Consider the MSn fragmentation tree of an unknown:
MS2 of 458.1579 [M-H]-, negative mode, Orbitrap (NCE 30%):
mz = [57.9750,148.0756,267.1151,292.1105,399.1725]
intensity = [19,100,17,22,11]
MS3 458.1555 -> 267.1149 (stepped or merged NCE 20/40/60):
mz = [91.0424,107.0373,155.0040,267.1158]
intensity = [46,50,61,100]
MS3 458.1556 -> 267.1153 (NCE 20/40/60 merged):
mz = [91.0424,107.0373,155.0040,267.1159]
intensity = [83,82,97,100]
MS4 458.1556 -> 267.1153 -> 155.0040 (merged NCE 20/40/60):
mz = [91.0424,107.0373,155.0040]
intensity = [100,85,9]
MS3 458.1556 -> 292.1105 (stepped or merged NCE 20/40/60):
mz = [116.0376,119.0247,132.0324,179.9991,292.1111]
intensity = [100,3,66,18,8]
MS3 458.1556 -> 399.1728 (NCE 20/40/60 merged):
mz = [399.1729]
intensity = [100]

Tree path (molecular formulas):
C23H28N3O3S2- -(CHNS)-> C22H27N2O3S-
Suggest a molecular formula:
C23H29N3O3S2
Structure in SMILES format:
CN(C1CCCCC1)S(=O)(=O)c1ccc(NC(=S)NC(=O)CCc2ccccc2)cc1
Molecule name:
N-({4-[cyclohexyl(methyl)sulfamoyl]phenyl}carbamothioyl)-3-phenylpropanamide
